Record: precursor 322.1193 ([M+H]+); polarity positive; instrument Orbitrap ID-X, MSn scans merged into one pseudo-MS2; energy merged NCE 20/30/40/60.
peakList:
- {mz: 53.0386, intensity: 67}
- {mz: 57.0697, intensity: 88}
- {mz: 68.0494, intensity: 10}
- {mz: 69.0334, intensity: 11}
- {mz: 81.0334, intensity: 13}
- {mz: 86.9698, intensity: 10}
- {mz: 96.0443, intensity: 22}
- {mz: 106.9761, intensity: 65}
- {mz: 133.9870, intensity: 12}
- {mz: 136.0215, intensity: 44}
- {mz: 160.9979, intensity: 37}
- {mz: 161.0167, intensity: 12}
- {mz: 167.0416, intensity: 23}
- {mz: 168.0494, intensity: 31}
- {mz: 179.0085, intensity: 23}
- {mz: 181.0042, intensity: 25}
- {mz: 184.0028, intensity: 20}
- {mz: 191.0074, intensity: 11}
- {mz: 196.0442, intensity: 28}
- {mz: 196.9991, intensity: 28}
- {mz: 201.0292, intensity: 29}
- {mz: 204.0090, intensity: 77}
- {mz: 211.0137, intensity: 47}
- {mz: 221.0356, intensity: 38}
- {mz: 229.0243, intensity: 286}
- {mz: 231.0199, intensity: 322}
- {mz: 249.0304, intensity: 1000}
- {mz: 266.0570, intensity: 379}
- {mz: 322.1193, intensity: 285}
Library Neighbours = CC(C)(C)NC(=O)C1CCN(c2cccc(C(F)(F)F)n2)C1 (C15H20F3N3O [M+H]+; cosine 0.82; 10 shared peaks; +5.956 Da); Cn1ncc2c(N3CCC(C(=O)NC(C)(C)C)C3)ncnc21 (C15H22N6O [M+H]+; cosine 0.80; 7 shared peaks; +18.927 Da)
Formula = C13H18F3N3OS
Groups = amide; pyrrolidine; thiazole; trifluoromethyl
Smiles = CC(C)(C)NC(=O)C1CCN(c2nc(C(F)(F)F)cs2)C1
Name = N-tert-butyl-1-[4-(trifluoromethyl)-1,3-thiazol-2-yl]pyrrolidine-3-carboxamide
